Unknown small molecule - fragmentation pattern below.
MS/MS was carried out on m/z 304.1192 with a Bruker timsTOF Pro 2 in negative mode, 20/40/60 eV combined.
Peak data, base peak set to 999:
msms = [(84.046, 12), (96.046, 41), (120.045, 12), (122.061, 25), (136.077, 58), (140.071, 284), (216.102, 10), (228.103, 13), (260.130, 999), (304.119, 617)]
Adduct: [M-H]-
Fragments: 260.130 C15H18NO3-; 140.071 C7H10NO2-; 136.077 C8H10NO-
Neutral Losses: CO2 (carbon dioxide) to 260.130
Formula: C16H19NO5
Rdbe: 8
Groups: carboxylic acid, amide, methoxy, benzene ring
Smiles: COCc1cc(NC(=O)C2CC3CCC2O3)cc(C(=O)O)c1
Name: 3-(methoxymethyl)-5-{7-oxabicyclo[2.2.1]heptane-2-amido}benzoic acid
